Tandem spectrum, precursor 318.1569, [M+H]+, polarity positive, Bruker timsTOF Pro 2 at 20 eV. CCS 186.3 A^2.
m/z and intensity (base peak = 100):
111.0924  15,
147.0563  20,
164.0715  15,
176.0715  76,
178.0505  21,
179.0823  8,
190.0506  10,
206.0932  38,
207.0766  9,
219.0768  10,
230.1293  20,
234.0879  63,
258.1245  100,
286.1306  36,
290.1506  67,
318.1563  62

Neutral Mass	317.1488
Precursor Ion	C15H20N5O3+
Fragments	286.1306 C14H16N5O2+; 190.0506 C10H8NO3+; 178.0505 C9H8NO3+; 176.0715 C10H10NO2+; 164.0715 C9H10NO2+
Neutral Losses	CH4O (methanol) to 286.1306
Formula	C15H19N5O3
Smiles	COC(=O)c1ccc(NC(=O)Cn2nnnc2C(C)(C)C)cc1
